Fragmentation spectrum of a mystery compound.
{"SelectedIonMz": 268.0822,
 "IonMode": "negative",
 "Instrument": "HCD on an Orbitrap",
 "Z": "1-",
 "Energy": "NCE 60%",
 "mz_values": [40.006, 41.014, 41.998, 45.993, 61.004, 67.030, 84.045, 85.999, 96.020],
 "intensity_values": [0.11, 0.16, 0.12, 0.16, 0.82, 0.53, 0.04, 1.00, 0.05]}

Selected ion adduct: [M+Cl]-. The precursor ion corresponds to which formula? C7H15ClN5O4-. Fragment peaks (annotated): 96.020 C3H2N3O-; 85.999 CN3O2-; 67.030 C3H3N2-; 61.004 HN2O2-; 45.993 NO2-; 41.998 CNO-; 41.014 CHN2-; 40.006 CN2-. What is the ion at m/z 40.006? CN2-. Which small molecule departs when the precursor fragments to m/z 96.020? C4H13ClN2O3. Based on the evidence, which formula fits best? C7H15N5O4. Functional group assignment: ester; methoxy; primary amine; nitro; guanidine. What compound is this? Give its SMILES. COC(=O)C(N)CCCN=C(N)N[N+](=O)[O-].
